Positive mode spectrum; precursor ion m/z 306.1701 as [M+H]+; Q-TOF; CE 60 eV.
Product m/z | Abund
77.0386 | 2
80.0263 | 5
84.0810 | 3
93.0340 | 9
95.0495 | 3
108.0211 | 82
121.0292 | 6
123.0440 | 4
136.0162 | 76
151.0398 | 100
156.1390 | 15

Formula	C17H23NO4
Smiles	c1(OC)cccc(O)c1C(=O)N1CCC(C2CCOC2)CC1
Name	3-methoxy-2-[4-(oxolan-3-yl)piperidine-1-carbonyl]phenol
